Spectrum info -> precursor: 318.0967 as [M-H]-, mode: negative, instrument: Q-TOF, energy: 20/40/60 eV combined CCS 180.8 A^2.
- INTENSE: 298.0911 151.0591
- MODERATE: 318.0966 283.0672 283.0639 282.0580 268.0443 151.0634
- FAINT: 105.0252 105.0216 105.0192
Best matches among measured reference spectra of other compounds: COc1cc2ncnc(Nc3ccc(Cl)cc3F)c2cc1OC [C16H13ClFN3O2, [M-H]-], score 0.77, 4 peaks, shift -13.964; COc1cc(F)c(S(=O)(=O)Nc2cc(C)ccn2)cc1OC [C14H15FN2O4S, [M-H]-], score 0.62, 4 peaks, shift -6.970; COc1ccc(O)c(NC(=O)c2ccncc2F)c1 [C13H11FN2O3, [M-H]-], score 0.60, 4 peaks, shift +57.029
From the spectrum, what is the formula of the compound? C17H18FNO2S
Main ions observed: 298.0911 C17H16NO2S-; 283.0672 C16H13NO2S-; 151.0591 C9H11S-
Loss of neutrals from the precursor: FH (hydrogen fluoride) to 298.0911
Annotation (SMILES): COc1cccc(F)c1NC(=O)c1cc2c(s1)CCC(C)C2
